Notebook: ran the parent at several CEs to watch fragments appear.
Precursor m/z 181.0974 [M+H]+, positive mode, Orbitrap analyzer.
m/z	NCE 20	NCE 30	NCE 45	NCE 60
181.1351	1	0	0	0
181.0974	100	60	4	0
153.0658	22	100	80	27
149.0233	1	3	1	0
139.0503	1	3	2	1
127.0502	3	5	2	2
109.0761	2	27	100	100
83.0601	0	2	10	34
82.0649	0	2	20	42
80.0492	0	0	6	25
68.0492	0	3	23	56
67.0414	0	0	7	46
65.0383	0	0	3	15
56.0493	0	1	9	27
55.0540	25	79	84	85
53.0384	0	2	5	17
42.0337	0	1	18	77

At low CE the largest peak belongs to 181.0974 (C9H13N2O2+); by high CE, 109.0761 (C6H9N2+) is largest.
FORMULA: C9H12N2O2
SMILES: Cn1ncc(C2CCC2)c1C(=O)O
